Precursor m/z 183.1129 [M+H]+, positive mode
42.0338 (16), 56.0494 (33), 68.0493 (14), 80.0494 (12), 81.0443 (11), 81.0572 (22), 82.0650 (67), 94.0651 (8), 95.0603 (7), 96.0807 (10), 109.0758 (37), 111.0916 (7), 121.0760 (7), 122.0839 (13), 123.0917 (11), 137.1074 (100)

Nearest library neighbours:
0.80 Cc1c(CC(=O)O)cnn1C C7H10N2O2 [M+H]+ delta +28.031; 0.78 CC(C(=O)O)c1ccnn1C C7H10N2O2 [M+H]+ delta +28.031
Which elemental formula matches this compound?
C9H14N2O2
Give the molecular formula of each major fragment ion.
137.1074 C8H13N2+, 123.0917 C7H11N2+, 122.0839 C7H10N2+, 109.0758 C6H9N2+, 80.0494 C5H6N+
Precursor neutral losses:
CH2O2 (formic acid (or H2O + CO)) to 137.1074
Q: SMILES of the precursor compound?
Cc1nn(C)c(C)c1C(C)C(=O)O
Instrument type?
Orbitrap ID-X
Collision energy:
NCE 60%
